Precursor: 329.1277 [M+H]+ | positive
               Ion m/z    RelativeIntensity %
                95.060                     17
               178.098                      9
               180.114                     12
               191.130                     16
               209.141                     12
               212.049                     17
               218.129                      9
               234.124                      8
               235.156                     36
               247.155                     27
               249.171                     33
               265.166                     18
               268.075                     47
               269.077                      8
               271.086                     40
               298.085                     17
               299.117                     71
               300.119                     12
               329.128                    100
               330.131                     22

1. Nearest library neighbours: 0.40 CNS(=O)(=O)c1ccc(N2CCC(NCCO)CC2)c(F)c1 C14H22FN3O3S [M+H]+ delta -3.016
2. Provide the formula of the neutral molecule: C13H20N4O4S
3. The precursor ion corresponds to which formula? C13H21N4O4S+
4. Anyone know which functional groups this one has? amide, sulfonamide, pyrrolidine, pyrazole
5. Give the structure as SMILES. CNC(=O)C1CN(S(=O)(=O)C2COC2)CC1c1cnn(C)c1
6. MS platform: Bruker timsTOF Pro 2
7. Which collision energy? 20 eV
8. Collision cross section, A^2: 178.9
